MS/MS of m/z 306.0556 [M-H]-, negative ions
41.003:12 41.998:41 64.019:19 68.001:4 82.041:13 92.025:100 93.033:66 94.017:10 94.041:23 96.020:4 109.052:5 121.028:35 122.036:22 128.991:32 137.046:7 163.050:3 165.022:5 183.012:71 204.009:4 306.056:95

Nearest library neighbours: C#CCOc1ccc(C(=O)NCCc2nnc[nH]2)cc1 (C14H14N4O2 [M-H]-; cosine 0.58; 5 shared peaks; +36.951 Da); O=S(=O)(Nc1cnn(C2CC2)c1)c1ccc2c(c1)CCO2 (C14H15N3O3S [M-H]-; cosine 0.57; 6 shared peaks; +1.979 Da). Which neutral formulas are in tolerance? C13H11ClFN5O (-2.4 ppm), C11H15FNO6P (+2.5 ppm), C8H14ClN7O2S (+3.4 ppm), C15H15Cl2N3 (-4.6 ppm), C8H13F4N3O3S (+4.9 ppm); 34 CHNOPSFCl formulas within 5 ppm. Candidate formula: C13H11ClFN5O. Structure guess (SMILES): Fc1cccc(Cl)c1Cc1noc(CCc2ncn[nH]2)n1. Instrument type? Orbitrap ID-X, MSn scans merged into one pseudo-MS2. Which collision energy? merged NCE 20/30/40/60.
